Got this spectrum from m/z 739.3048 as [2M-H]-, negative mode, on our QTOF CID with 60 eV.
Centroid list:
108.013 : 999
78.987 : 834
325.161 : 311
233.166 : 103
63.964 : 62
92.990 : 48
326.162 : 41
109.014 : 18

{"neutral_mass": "370.1562", "formula": "C17H26N2O5S", "fragments": "233.166 C14H21N2O-; 108.013 C2H6NO2S-; 92.990 CH3NO2S-; 78.987 CH3O2S-; 63.964 O2S-", "smiles": "COc1cccc(C(C(=O)O)N2CCCC(CN(C)S(C)(=O)=O)C2)c1"}
